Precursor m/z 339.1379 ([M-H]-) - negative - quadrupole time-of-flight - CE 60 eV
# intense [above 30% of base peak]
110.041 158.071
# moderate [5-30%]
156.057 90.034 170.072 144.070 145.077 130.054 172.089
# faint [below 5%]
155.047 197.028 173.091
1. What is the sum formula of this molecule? C17H17FN6O
2. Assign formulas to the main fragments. 158.071 C9H8N3-, 156.057 C9H6N3-, 145.077 C9H9N2-, 110.041 C6H5FN-, 90.034 C6H4N-
3. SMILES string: Cc1ccc(NCC(=O)Nc2cccc(F)c2)cc1-n1nnnc1C
